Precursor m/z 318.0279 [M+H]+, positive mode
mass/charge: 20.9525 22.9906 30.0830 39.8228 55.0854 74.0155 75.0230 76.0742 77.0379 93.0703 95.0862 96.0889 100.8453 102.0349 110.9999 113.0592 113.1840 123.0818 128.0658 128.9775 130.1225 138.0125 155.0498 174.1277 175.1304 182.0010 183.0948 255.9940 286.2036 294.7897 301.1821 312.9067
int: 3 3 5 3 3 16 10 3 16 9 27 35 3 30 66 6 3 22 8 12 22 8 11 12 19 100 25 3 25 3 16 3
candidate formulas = C14H8ClN3O4 (+0.9 ppm), C7H10F3N5O2S2 (-6.9 ppm), C8H13Cl2N3O6 (+7.8 ppm); 74 CHNOPSFCl formulas within 10 ppm
formula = C14H8ClN3O4
fragments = 182.0010 C8H5ClNO2+; 138.0125 C7H5ClN+; 102.0349 C7H4N+; 77.0379 C6H5+
smiles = O=c1oc2cc(Cl)ccc2n1Cc1nc(-c2ccco2)no1
instrument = Bruker timsTOF Pro 2
collision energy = stepped 20/40/60 eV
ccs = 224.1
